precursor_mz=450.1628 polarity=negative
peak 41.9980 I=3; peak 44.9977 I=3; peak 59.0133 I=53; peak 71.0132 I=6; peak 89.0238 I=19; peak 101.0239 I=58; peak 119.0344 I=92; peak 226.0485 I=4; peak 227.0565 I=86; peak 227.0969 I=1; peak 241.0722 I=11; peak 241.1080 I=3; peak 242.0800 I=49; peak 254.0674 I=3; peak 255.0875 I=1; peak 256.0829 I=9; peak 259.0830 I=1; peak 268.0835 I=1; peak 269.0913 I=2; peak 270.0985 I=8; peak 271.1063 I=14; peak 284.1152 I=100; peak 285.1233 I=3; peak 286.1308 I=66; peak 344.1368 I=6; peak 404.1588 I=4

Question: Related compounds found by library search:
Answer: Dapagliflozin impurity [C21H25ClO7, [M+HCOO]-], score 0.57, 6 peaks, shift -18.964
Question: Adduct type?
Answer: [M+HCOO]-
Question: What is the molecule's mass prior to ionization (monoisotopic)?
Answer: 405.1648
Question: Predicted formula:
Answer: C18H23N5O6
Question: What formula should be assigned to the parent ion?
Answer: C19H24N5O8-
Question: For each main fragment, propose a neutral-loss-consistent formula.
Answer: 344.1368 C16H18N5O4-, 286.1308 C14H16N5O2-, 284.1152 C14H14N5O2-, 119.0344 C4H7O4-, 101.0239 C4H5O3-, 89.0238 C3H5O3-, 71.0132 C3H3O2-, 59.0133 C2H3O2-
Question: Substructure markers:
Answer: 41.9980 = cyanate
Question: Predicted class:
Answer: Organoheterocyclic compounds / Pteridines and derivatives
Question: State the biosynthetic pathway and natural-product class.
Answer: Alkaloids / Pseudoalkaloids
Question: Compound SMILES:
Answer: Cc1cc2nc3c(=O)[nH]c(=O)nc-3n(CC(O)C(O)C(O)CO)c2cc1N(C)C
Question: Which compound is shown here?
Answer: Roseoflavin
Question: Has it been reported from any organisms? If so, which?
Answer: Streptomyces coelicolor, Streptomyces albidoflavus
Question: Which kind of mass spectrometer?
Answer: Orbitrap ID-X
Question: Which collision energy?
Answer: stepped or merged NCE 15/20/60
